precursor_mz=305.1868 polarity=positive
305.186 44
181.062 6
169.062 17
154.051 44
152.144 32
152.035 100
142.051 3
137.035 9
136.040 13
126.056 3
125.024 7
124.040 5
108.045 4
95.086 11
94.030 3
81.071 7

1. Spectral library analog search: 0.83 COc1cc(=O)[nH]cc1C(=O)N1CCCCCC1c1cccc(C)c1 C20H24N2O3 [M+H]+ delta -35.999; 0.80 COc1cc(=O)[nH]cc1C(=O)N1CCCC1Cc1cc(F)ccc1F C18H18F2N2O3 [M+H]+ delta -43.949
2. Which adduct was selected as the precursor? [M+H]+
3. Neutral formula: C17H24N2O3
4. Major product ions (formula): 169.062 C7H9N2O3+, 154.051 C7H8NO3+, 152.144 C10H18N+, 152.035 C7H6NO3+, 137.035 C6H5N2O2+, 136.040 C7H6NO2+, 95.086 C7H11+, 81.071 C6H9+
5. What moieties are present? amide; methoxy; pyridine; pyrrolidine
6. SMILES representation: COc1cc(=O)[nH]cc1C(=O)N1CCCC1C1CCCCC1
7. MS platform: Bruker timsTOF Pro 2
8. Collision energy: 40 eV
9. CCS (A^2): 178.6
